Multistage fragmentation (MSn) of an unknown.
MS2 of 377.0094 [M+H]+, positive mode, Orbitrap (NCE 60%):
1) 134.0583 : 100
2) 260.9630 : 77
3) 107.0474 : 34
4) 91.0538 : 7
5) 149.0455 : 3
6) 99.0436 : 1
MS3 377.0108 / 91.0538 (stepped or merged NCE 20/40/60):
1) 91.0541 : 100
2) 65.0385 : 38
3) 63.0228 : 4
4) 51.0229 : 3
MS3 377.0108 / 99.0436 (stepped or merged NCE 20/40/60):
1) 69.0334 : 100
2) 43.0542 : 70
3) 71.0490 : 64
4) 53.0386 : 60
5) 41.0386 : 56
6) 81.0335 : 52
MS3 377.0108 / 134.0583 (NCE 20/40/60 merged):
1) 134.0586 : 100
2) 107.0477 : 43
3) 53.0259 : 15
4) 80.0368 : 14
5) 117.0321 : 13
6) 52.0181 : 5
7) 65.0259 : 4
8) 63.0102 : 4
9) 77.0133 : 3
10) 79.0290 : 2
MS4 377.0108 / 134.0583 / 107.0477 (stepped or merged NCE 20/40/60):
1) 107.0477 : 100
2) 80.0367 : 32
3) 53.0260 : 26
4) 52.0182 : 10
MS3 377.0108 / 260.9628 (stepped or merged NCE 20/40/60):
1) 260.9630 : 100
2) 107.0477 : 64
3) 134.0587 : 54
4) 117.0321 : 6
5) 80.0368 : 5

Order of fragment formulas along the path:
C11H14IN4O3+, minus C6H7IN4O gives C5H7O2+
C11H14IN4O3+, minus C5H8IO3 gives C6H6N4+, minus CHN gives C5H5N3+
C11H14IN4O3+, minus C5H8O3 gives C6H6IN4+
1. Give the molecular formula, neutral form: C11H13IN4O3
2. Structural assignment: Nc1ncnc2c1c(I)cn2C1CC(O)C(CO)O1
